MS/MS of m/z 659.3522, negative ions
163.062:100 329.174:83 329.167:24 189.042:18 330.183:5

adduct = [2M-H]-
formula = C16H22N6O2
fragments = 329.174 C16H21N6O2-, 189.042 C8H5N4O2-, 163.062 C7H7N4O-
smiles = O=C(NCc1nc(-c2ccco2)n[nH]1)NCC1CCN(C2CC2)C1
instrument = Bruker timsTOF Pro 2
collision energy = 40 eV
ccs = 253.4
